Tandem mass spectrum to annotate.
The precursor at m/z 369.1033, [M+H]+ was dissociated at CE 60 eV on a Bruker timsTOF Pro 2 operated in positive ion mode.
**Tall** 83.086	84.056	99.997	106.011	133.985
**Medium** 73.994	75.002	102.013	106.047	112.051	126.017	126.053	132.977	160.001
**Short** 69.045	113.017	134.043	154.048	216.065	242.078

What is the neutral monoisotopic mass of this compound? 368.0952
What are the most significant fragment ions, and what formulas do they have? 133.985 C2H4N3S2+, 126.053 C4H7F3N+, 106.011 C3H2F2NO+, 99.997 C2H2N3S+, 83.086 C6H11+
Peak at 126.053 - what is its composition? C4H7F3N+
Assign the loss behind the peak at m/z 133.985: C11H16F3NO
Predicted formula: C13H19F3N4OS2
What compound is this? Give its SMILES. CC(Sc1nnc(NC2CCCCC2)s1)C(=O)NCC(F)(F)F
